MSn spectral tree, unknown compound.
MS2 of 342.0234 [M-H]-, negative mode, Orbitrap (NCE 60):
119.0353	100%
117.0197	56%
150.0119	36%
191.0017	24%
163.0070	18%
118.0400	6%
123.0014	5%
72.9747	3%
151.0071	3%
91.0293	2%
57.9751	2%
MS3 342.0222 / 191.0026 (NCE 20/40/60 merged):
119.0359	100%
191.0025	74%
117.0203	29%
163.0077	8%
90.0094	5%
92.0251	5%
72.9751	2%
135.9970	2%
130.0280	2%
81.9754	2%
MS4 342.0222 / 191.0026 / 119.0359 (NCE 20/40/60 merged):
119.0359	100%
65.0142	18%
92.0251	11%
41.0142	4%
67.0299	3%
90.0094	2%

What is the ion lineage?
C13H8N7OS2-, minus C6H5N3S gives C7H3N4OS-, minus C2OS gives C5H3N4-
Which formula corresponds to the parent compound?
C13H9N7OS2
Suggested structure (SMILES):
O=C(CSc1ncnc2nc[nH]c12)Nc1cccc2nsnc12
